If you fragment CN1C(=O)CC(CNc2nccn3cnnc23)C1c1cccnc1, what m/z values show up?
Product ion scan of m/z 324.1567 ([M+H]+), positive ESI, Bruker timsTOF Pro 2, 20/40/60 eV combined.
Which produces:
above 30% of base peak: m/z 121.0515 [C5H5N4+] 148.0625 [C6H6N5+] 177.1029 [C10H13N2O+] 184.0765 324.1576 [C16H18N7O+]
5-30%: m/z 118.0657 [C8H8N+] 156.0816
Ion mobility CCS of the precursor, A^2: 175.3
